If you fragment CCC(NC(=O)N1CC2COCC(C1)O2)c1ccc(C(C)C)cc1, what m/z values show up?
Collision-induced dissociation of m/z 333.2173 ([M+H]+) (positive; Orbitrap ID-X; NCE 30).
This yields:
* Masse 91.054, Int. 2
* Masse 130.086, Int. 100
* Masse 133.101, Int. 8
* Masse 156.065, Int. 6
* Masse 161.132, Int. 23
* Masse 173.092, Int. 2
